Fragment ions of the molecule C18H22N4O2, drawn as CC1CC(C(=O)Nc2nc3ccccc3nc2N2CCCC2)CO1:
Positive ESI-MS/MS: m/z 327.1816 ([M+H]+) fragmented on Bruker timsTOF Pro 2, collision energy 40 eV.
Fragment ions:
<83.051, 16>
<85.066, 5>
<119.061, 5>
<129.045, 5>
<146.072, 79>
<158.073, 6>
<172.051, 8>
<198.103, 21>
<213.114, 8>
<215.130, 100>
<227.130, 5>
<258.124, 6>
Ion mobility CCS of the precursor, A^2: 180.0
